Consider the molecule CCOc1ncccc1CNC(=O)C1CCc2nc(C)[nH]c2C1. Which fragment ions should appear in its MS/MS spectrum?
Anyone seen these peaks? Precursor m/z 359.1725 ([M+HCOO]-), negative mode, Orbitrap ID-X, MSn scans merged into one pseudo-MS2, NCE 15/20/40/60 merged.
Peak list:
(107.0615 100); (313.1670 70); (178.0984 44); (285.1357 26); (44.9977 21); (206.1299 4); (123.0565 3); (94.0299 3); (40.0191 3)
